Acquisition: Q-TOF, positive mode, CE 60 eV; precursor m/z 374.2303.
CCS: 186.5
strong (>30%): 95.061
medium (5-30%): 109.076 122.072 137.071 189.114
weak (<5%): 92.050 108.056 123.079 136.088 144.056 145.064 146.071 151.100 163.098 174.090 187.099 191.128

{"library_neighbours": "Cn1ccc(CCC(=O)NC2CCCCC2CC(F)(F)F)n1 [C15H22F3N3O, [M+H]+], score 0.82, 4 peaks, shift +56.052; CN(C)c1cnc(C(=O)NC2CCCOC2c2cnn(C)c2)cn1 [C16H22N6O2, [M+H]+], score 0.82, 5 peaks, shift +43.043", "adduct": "[M+H]+", "formula": "C18H27N7O2", "fragments": "137.071 C7H9N2O+; 109.076 C6H9N2+; 95.061 C5H7N2+", "rdbe": "9", "smiles": "COC1CN(c2ccnc(N(C)C)n2)CC1NC(=O)CCc1nccn1C"}
